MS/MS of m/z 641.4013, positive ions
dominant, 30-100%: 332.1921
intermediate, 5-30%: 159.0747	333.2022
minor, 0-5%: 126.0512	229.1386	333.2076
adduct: [2M+Na]+
neutral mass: 309.2052
formula: C16H27N3O3
precursor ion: C32H54N6NaO6+
name: 3-{3-[3,5-dimethyl-1-(2-methylpropyl)-1H-pyrazol-4-yl]propanamido}butanoic acid
smiles: Cc1nn(CC(C)C)c(C)c1CCC(=O)NC(C)CC(=O)O
instrument: Bruker timsTOF Pro 2
collision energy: 60 eV
ccs: 245.9
